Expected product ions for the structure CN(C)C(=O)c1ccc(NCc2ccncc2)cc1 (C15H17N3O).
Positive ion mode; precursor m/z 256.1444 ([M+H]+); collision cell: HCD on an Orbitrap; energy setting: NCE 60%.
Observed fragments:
65.039=0.14 72.044=0.61 [C3H6NO+] 80.049=0.20 [C5H6N+] 92.049=1.00 [C6H6N+] 93.057=0.89 [C6H7N+]
120.044=0.14 [C7H6NO+] 168.068=0.27 211.087=0.35 [C13H11N2O+]
